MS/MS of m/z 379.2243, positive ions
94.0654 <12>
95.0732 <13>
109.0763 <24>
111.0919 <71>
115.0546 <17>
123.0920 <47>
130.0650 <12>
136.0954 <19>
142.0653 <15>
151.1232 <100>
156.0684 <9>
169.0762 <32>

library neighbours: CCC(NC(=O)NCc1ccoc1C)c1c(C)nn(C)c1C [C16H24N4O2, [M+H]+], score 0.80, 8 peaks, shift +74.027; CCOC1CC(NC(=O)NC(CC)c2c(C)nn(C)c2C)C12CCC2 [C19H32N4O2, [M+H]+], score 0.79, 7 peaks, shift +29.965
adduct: [M+H]+
formula: C21H26N6O
smiles: O=C(NC(CC)c1c(C)nn(C)c1C)N1Cc2cnn(-c3ccccc3)c2C1
instrument: Bruker timsTOF Pro 2
collision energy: 60 eV
ccs: 204.5
